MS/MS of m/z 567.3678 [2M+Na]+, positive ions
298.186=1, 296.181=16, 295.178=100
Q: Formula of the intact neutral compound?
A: C17H24N2O
Q: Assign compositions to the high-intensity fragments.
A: 295.178 C17H24N2NaO+
Q: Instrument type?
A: Bruker timsTOF Pro 2
Q: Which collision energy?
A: 60 eV
Q: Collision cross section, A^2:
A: 241.9
